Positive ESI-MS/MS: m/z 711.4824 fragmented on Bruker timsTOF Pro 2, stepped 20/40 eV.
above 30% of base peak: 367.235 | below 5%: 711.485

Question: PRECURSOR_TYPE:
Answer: [2M+Na]+
Question: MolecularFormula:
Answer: C21H32N2O2
Question: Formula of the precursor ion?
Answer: C42H64N4NaO4+
